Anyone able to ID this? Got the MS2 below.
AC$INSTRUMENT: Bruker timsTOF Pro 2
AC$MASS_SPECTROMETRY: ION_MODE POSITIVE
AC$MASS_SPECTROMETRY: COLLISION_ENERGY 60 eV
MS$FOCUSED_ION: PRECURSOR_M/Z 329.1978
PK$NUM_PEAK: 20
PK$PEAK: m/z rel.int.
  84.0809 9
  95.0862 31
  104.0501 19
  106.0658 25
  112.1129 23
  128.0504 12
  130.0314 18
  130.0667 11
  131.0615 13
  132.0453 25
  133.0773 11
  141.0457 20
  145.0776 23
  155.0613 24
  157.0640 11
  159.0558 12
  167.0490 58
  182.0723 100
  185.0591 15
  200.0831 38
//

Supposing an [M+H]+ ion, M works out to 329.1978 - 1.0073 = 328.1905 Da.
Got 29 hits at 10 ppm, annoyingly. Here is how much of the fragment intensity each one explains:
C18H24N4O2 +1.8 ppm, 96%
C16H29N2O3P -3.2 ppm, 55%
C13H22F2N8 -9.2 ppm, 59%
m/z 200.0831 is explained by C18H24N4O2 as C11H10N3O+; no subformula of C13H22F2N8 matches it.
Note: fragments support C18H24N4O2 best. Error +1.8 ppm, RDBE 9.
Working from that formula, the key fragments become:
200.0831 C11H10N3O+, loss of C7H15NO
182.0723 C11H8N3+, loss of C7H17NO2
155.0613 C10H7N2+, loss of C8H18N2O2
106.0658 C7H8N+, loss of C11H17N3O2
95.0862 C7H11+, loss of C11H14N4O2
Spectrum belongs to 2-ethyl-2-(hydroxymethyl)-N-(1-methyl-3-phenyl-1H-pyrazol-4-yl)pyrrolidine-1-carboxamide (C18H24N4O2); structure given as CCC1(CO)CCCN1C(=O)Nc1cn(C)nc1-c1ccccc1.
